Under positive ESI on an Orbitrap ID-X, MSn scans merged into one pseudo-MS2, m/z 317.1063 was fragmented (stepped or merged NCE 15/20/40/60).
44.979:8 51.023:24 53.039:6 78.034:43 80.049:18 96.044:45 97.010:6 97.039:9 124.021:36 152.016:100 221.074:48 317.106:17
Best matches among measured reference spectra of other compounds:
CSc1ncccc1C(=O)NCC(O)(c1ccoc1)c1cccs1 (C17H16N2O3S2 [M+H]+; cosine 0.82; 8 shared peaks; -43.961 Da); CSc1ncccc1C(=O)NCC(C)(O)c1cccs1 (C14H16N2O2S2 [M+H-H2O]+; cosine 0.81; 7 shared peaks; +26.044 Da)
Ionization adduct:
[M+H]+
Candidate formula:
C15H16N4O2S
Neutral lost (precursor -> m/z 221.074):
C4H4N2O
Output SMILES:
CSc1ncccc1C(=O)N1CCC(Oc2ncccn2)C1
